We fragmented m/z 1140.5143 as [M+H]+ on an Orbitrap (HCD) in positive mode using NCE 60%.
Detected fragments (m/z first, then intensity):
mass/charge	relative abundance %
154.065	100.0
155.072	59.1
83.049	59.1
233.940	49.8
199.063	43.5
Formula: C20H14I6N2O6
Class: Benzene and substituted derivatives / Benzoic acids and derivatives
Name: Iodipamide
Smiles: O=C(CCCCC(=O)Nc1c(I)cc(I)c(C(=O)O)c1I)Nc1c(I)cc(I)c(C(=O)O)c1I
